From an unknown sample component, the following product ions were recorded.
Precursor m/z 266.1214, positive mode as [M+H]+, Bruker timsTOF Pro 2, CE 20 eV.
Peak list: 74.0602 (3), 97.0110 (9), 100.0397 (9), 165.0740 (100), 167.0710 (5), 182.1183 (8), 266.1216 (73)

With [M+H]+ as the ion type, we get M = 266.1214 - 1.0073 = 265.1141.
11 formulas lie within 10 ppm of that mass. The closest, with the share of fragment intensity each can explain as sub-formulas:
C14H19NO2S +1.8 ppm, 96%
C11H20FNO3S -2.5 ppm, 22%
C11H17F2NO4 +5.9 ppm, 15%
C7H16FN7OS +7.6 ppm, 94%
Final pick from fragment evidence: C14H19NO2S, at +1.8 ppm, RDBE 6.
Explaining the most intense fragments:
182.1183 C10H16NO2+, loss of C4H4S
165.0740 C10H13S+, loss of C4H7NO2
100.0397 C4H6NO2+, loss of C10H14S
97.0110 C5H5S+, loss of C9H15NO2
Formula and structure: C14H19NO2S; O=C(N1CC(O)C1)C1(c2cccs2)CCCCC1
